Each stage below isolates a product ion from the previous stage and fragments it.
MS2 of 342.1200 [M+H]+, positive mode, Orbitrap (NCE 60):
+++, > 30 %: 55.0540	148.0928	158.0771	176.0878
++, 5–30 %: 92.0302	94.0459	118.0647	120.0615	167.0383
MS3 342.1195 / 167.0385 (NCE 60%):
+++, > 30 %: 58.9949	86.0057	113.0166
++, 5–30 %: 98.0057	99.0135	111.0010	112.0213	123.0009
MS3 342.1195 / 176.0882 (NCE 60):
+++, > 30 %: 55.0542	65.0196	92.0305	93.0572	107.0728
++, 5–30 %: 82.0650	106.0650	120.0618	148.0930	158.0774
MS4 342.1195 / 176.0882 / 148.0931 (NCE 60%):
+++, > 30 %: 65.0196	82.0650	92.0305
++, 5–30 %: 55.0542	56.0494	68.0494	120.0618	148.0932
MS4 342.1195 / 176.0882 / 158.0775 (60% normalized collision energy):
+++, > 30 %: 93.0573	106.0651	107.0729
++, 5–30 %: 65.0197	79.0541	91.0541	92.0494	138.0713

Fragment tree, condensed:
C14H18F2N5OS+, minus C8H11F2NO gives C6H7N4S+
C14H18F2N5OS+, minus C6H6N4S gives C8H12F2NO+, minus CO gives C7H12F2N+
C14H18F2N5OS+, minus C6H6N4S gives C8H12F2NO+, minus H2O gives C8H10F2N+
{"formula": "C14H17F2N5OS", "smiles": "C(C(F)F)N1CCC(C(=O)Nc2cn[nH]c2-c2nccs2)CC1"}
